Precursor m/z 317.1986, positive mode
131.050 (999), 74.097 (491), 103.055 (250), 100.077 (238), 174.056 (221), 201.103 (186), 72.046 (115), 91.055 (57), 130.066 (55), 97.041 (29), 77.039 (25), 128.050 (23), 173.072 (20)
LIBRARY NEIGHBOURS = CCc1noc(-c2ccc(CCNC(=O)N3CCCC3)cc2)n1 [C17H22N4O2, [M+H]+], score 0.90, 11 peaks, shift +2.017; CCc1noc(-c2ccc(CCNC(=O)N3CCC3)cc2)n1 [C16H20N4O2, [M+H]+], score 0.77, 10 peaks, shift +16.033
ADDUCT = [M+H]+
FORMULA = C17H24N4O2
FRAGMENTS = 201.103 C12H13N2O+; 131.050 C9H7O+; 103.055 C8H7+; 100.077 C5H10NO+; 74.097 C4H12N+
SMILES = CCc1noc(-c2ccc(CCNC(=O)N(CC)CC)cc2)n1
NAME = 3,3-diethyl-1-{2-[4-(3-ethyl-1,2,4-oxadiazol-5-yl)phenyl]ethyl}urea
INSTRUMENT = Bruker timsTOF Pro 2
COLLISION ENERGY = 40 eV
CCS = 180.0
